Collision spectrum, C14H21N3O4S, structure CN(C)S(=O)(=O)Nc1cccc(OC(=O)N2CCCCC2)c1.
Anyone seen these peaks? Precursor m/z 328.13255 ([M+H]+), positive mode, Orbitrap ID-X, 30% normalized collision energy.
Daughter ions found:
112.07522 (100, C6H10NO+), 69.06948 (13, C5H9+)
